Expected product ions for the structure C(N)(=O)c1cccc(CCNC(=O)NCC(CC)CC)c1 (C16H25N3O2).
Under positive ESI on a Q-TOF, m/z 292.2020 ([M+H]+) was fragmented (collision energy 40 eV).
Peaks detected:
131.0497 [1.00], 148.0764 [0.69], 100.1126 [0.69], 103.0548 [0.49], 105.0704 [0.35], 174.0557 [0.33],
130.0657 [0.20], 91.0549 [0.16], 118.0657 [0.15], 120.0816 [0.12], 83.0862 [0.10], 77.0392 [0.09]
CCS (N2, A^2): 165.9
